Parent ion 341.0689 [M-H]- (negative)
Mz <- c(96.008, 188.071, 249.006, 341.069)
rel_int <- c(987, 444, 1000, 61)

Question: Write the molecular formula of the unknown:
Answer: C18H15ClN2O3
Question: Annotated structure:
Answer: O=C(NN1C(=O)C2C3C=CC(C4CC34)C2C1=O)c1ccc(Cl)cc1
Question: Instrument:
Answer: Orbitrap ID-X
Question: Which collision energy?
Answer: 45% (normalized)
